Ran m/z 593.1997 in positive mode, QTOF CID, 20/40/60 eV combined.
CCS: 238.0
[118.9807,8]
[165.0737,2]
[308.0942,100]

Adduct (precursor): [2M+Na]+. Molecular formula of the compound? C14H15N5S. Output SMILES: CC(C)c1ccc(CSc2ccc3nnnn3n2)cc1.
